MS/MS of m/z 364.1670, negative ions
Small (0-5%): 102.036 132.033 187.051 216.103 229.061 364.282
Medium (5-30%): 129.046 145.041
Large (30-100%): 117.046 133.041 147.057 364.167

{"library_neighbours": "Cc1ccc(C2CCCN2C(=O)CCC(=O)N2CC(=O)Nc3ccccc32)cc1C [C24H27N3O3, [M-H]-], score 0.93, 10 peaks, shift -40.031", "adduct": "[M-H]-", "formula": "C21H23N3O3", "fragments": "147.057 C8H7N2O-, 145.041 C8H5N2O-, 133.041 C7H5N2O-, 129.046 C8H5N2-, 117.046 C7H5N2-", "smiles": "Cc1ccccc1CN(C)C(=O)CCC(=O)N1CC(=O)Nc2ccccc21", "instrument": "Bruker timsTOF Pro 2", "collision_energy": "stepped 20/40/60 eV", "ccs": "184.8"}
